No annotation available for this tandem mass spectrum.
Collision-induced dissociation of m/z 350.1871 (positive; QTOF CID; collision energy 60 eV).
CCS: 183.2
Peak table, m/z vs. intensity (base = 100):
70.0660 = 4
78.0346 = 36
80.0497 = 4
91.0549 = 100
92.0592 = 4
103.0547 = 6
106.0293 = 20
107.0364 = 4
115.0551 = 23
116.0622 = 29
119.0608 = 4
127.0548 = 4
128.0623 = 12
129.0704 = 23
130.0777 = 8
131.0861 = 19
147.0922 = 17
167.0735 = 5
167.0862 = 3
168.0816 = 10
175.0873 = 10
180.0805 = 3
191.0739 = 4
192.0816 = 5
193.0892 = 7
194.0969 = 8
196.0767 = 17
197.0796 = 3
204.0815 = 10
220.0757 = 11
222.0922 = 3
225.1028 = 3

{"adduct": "[M+H]+", "formula": "C21H23N3O2", "smiles": "O=C(c1cccc(C(=O)N2CCCC2c2ccccc2)n1)N1CCCC1"}
